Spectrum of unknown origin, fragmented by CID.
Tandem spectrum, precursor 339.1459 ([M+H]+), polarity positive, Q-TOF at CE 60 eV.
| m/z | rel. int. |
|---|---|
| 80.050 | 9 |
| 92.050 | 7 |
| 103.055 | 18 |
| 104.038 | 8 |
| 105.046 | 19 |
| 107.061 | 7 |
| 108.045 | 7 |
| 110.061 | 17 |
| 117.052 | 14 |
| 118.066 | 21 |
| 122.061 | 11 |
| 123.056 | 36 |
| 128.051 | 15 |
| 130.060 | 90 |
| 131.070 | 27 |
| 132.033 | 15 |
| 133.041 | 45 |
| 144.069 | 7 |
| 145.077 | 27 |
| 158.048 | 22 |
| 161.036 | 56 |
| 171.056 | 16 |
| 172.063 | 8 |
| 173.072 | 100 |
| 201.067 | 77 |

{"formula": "C18H18N4O3", "smiles": "COc1cnccc1CNC(=O)c1ccc2c(c1)[nH]c(=O)n2C1CC1"}
